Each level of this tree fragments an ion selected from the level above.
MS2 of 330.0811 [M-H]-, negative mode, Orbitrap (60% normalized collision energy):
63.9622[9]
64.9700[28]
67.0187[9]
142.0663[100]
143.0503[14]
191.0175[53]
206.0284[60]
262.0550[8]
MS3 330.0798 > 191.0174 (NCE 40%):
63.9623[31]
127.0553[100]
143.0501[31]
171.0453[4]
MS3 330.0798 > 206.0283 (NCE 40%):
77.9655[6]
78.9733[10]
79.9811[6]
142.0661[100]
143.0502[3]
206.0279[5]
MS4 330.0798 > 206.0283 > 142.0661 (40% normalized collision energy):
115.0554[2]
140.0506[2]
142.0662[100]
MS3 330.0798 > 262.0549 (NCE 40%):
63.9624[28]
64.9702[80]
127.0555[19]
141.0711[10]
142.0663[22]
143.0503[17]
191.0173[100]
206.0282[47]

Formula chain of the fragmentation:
C17H16NO4S- -(C7H9NO2)-> C10H7O2S-
C17H16NO4S- -(C7H8O2)-> C10H8NO2S-
C17H16NO4S- -(C4H4O)-> C13H12NO3S-
{"formula": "C17H17NO4S", "smiles": "CC(O)(CNS(=O)(=O)c1cccc2ccccc12)c1ccco1"}
